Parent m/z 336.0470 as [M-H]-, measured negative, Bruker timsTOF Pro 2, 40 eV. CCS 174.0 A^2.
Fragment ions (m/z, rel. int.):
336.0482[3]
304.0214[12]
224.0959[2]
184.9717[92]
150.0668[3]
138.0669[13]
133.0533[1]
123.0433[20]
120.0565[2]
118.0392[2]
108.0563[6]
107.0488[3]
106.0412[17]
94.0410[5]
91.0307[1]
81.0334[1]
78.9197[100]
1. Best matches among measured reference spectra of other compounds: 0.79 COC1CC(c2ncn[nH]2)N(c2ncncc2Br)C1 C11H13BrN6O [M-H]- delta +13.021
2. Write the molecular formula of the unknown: C13H16BrN5O
3. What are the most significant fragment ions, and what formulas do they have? 184.9717 C6H6BrN2-; 138.0669 C6H8N3O-; 123.0433 C5H5N3O-; 106.0412 C5H4N3-; 78.9197 Br-
4. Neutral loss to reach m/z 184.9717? C7H9N3O
5. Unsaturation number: 8
6. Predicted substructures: methoxy; pyridine; pyrrolidine; aryl bromide
7. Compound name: 3-bromo-6-[(2S,4R)-4-methoxy-2-(1H-1,2,4-triazol-5-yl)pyrrolidin-1-yl]-2-methylpyridine
8. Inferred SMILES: N1(c2ccc(Br)c(C)n2)CC(OC)CC1c1ncn[nH]1
